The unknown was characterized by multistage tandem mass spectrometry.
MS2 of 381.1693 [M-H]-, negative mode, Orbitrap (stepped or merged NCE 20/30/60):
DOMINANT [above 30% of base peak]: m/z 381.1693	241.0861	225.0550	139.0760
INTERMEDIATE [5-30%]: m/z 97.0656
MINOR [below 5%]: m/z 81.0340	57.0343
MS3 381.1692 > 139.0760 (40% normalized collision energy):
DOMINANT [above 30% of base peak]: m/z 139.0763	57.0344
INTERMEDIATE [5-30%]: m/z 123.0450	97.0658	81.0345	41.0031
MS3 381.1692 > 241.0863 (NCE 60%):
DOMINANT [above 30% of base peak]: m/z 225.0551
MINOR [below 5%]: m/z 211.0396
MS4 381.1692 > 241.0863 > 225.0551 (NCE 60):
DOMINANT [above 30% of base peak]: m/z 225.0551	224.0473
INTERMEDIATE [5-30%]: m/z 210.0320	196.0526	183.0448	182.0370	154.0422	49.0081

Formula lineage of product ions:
C23H25O5- -(C15H14O3)-> C8H11O2-
C23H25O5- -(C8H12O2)-> C15H13O3- -(CH4)-> C14H9O3-
{"formula": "C23H26O5", "smiles": "CC1(C)CC(=O)C2=C(C1)OC1=C(C(=O)CC(C)(C)C1)C2c1ccc(O)cc1O"}
